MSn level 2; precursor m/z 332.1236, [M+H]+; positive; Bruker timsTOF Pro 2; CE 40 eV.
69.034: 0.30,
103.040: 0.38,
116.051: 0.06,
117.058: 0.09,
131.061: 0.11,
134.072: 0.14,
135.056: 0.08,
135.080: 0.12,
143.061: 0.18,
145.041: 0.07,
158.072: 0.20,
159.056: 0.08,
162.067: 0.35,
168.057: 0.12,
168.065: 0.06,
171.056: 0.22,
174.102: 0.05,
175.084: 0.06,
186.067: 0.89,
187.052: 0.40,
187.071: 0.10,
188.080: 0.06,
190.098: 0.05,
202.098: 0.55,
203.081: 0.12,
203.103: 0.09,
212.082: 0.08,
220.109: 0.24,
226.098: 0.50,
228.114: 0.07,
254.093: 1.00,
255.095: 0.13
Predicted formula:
C16H17N3O5
Peak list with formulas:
254.093 C14H12N3O2+, 226.098 C13H12N3O+, 220.109 C11H14N3O2+, 202.098 C11H12N3O+, 186.067 C10H8N3O+, 162.067 C8H8N3O+, 103.040 C4H7O3+, 69.034 C4H5O+
Top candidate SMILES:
COC(C)(C(=O)O)C(=O)Nc1cccc(-c2noc(C3CC3)n2)c1
